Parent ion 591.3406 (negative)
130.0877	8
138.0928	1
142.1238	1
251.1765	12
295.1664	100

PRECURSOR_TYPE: [2M-H]-
What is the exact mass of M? 296.1736
So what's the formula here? C15H24N2O4
Identify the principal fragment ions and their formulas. 295.1664 C15H23N2O4-; 251.1765 C14H23N2O2-; 130.0877 C6H12NO2-
Compound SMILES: O=C(NC(C(=O)O)C(C)CC)C(C)Cc1c(C)noc1C
Instrument: Bruker timsTOF Pro 2
Collision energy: 40 eV
Collision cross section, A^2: 241.2
